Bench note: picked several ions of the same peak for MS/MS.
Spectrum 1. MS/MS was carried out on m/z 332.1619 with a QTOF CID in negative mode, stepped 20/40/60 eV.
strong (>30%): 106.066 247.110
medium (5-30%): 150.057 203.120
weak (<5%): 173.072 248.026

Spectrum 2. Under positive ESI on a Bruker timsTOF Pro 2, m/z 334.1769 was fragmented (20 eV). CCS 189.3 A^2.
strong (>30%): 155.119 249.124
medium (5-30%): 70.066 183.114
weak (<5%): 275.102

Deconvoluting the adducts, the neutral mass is 333.1692 from 332.1619 as [M-H]-; 333.1696 from 334.1769 as [M+H]+.
Question: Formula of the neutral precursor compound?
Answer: C17H23N3O4
Question: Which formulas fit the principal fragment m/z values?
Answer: from the [M-H]- precursor, 247.110 C13H15N2O3-, 203.120 C12H15N2O-, 173.072 C10H9N2O-, 150.057 C8H8NO2-, 106.066 C7H8N-
Question: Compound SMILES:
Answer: Cc1cc(NC(=O)C2CCCN2C(=O)NC(C)C)ccc1C(=O)O
